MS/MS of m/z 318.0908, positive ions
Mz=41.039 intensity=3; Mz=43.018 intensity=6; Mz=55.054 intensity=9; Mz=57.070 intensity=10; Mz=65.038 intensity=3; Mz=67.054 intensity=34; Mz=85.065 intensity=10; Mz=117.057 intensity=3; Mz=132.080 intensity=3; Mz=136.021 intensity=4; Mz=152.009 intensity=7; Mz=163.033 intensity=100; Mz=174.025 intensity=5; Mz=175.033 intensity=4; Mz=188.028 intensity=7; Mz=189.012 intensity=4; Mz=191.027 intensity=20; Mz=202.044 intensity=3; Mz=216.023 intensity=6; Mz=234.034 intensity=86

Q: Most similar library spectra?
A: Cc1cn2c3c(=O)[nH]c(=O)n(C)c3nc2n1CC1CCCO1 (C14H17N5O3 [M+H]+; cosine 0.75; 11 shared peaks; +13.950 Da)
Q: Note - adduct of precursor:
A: [M+H]+
Q: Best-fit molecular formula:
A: C15H15N3O3S
Q: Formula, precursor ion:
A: C15H16N3O3S+
Q: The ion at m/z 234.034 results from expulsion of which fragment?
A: C5H8O
Q: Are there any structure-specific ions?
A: 57.070 = butyl cation
Q: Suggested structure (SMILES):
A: Cn1c(=O)n(CC2CCCO2)c(=O)c2c3cccnc3sc21
Q: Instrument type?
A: Orbitrap ID-X
Q: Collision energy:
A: NCE 60
